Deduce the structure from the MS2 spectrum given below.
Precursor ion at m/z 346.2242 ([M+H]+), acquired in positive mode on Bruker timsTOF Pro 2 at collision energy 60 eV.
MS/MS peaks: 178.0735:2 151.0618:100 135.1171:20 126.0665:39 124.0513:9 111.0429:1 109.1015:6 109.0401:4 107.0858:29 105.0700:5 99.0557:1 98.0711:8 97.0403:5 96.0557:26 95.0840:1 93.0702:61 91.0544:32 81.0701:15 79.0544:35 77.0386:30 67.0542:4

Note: [M+H]+ assumed; M = 346.2242 - 1.0073 = 345.2169 Da.
10 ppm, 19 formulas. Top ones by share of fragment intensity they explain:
C18H27N5O2 +1.3 ppm, 100%
C15H28FN5O3 -2.0 ppm, 77%
C13H28ClN9 +3.8 ppm, 89%
The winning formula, C18H27N5O2, shows a +1.3 ppm deviation and RDBE 8.
Main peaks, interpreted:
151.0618 C6H7N4O+, loss of C12H21NO
135.1171 C10H15+, loss of C8H13N5O2
109.1015 C8H13+, loss of C10H15N5O2
107.0858 C8H11+, loss of C10H17N5O2
93.0702 C7H9+, loss of C11H19N5O2
91.0544 C7H7+, loss of C11H21N5O2
81.0701 C6H9+, loss of C12H19N5O2
79.0544 C6H7+, loss of C12H21N5O2
77.0386 C6H5+, loss of C12H23N5O2
Proposed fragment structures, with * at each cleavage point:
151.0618 *c1nnc2c(=O)n(C)ccn12
109.1015 *CCC1CCCCC1
81.0701 *C1CCCCC1
Record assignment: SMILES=CN(Cc1nnc2c(=O)n(C)ccn12)C(=O)CCCC1CCCCC1; formula=C18H27N5O2
